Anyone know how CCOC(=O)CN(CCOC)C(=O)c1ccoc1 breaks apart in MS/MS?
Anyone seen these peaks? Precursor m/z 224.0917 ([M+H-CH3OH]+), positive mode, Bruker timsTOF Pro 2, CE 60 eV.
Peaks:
(67.0181, 6) "C4H3O+"|(94.0664, 6) "C6H8N+"|(95.0131, 100) "C5H3O2+"|(122.0615, 3) "C7H8NO+"
